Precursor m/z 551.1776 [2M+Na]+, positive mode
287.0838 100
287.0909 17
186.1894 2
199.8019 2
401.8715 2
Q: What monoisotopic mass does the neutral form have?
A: 264.0932
Q: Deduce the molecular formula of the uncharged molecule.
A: C13H16N2O2S
Q: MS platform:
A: Bruker timsTOF Pro 2
Q: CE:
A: 40 eV
Q: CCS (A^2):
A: 226.6
